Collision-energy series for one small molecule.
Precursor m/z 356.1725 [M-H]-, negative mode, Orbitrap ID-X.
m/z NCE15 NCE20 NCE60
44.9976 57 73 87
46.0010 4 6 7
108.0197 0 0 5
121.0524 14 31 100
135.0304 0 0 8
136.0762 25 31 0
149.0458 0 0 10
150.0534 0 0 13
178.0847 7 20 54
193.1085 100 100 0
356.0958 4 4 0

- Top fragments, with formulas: 178.0847 C8H10N4O-; 150.0534 C6H6N4O-; 149.0458 C6H5N4O-; 136.0762 C8H10NO-
- Formula: C18H23N5O3
- Assigned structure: COc1ccc(NC(=O)Nc2cnc(OC)nc2N2CCCC2)c(C)c1
